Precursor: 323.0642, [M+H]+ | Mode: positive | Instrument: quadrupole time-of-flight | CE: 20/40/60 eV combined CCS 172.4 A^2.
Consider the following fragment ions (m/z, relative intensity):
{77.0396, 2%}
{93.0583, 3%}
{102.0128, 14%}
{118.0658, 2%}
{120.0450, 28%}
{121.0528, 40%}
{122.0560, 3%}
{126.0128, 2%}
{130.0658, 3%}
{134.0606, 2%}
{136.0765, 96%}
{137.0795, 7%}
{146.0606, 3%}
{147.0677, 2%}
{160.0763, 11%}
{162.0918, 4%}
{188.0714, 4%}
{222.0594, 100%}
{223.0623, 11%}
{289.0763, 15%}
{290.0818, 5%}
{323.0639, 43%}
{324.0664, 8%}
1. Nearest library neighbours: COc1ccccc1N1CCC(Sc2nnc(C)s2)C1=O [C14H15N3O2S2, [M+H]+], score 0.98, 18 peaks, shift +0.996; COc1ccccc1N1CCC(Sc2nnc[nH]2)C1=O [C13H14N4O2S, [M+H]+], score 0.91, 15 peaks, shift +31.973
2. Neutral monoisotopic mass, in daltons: 322.0558
3. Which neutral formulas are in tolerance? C10H15N2O8P (+1.0 ppm), C13H14N4O2S2 (+3.4 ppm), C9H20ClFN2O3S2 (-5.8 ppm); 96 CHNOPSFCl formulas within 10 ppm
4. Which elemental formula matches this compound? C13H14N4O2S2
5. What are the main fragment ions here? 222.0594 C11H12NO2S+, 188.0714 C11H10NO2+, 162.0918 C10H12NO+, 160.0763 C10H10NO+, 146.0606 C9H8NO+, 136.0765 C8H10NO+, 120.0450 C7H6NO+, 102.0128 C2H4N3S+
6. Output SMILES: COc1ccccc1N1CCC(Sc2nnc(N)s2)C1=O
